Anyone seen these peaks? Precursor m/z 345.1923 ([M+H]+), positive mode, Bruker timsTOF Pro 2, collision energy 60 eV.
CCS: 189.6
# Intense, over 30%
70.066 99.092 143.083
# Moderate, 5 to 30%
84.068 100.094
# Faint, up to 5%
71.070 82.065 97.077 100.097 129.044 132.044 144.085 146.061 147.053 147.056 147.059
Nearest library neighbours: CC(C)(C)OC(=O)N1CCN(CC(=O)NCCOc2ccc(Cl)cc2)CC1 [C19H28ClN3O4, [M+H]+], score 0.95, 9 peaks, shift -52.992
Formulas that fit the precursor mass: C17H32Cl2F2 (+0.3 ppm), C18H24N4O3 (+0.5 ppm), C16H29N2O4P (-4.3 ppm), C11H29N4O6P (+7.4 ppm); 44 CHNOPSFCl formulas within 10 ppm
Give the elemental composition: C18H24N4O3
What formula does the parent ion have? C18H25N4O3+
What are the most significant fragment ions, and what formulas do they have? 143.083 C6H11N2O2+; 99.092 C5H11N2+; 70.066 C4H8N+
Proposed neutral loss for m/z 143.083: C12H14N2O
Molecular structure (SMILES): CC(C)(C)OC(=O)N1CCN(Cc2nc3ccccc3c(=O)[nH]2)CC1
